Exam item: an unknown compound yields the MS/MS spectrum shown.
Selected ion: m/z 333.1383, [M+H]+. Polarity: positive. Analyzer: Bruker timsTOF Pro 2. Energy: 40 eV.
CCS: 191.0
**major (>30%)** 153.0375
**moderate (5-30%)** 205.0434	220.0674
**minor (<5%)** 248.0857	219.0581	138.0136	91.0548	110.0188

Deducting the [M+H]+ adduct from the precursor gives 333.1383 - 1.0073 = 332.1310 Da.
Elemental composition C16H20N4O2S (+1.0 ppm, RDBE 9), picked from 64 formulas within 10 ppm.
Peak-by-peak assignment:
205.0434 C10H9N2OS+, loss of C6H12N2O
153.0375 C8H9OS+, loss of C8H12N4O
These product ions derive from CCc1sc(C(=O)Nc2cnn(CC(=O)NC3CC3)c2)cc1C, molecular formula C16H20N4O2S.
